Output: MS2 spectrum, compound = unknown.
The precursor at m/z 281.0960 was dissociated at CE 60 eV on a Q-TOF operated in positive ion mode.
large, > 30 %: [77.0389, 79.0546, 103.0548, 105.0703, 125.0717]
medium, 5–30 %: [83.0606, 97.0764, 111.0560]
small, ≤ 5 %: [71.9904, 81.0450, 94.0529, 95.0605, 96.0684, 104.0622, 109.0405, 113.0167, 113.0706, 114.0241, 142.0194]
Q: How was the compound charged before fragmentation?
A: [M+H]+
Q: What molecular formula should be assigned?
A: C13H16N2O3S
Q: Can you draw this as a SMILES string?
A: Cn1c(CO)cnc1S(=O)(=O)CCc1ccccc1
